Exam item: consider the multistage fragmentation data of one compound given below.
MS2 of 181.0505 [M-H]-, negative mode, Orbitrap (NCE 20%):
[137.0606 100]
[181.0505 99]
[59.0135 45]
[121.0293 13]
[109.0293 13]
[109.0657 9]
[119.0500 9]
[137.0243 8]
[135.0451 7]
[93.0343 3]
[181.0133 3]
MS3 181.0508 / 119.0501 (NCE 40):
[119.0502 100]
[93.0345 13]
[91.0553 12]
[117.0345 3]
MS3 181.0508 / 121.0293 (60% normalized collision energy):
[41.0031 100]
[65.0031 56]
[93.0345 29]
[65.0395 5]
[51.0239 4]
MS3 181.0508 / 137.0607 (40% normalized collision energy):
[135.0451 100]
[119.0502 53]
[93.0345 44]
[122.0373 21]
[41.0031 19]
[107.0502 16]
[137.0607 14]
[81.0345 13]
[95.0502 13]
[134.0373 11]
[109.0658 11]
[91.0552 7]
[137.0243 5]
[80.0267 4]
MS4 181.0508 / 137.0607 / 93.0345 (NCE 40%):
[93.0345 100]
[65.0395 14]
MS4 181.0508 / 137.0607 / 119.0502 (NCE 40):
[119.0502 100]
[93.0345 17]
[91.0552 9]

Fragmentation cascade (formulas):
C9H9O4-, minus CH2O3 gives C8H7O-
C9H9O4-, minus C2H4O2 gives C7H5O2-
C9H9O4-, minus CO2 gives C8H9O2-, minus C2H4O gives C6H5O-
C9H9O4-, minus CO2 gives C8H9O2-, minus H2O gives C8H7O-
formula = C9H10O4
class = Phenylpropanoids and polyketides > Phenylpropanoic acids
name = Dihydrocaffeic acid
smiles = O=C(O)CCc1ccc(O)c(O)c1
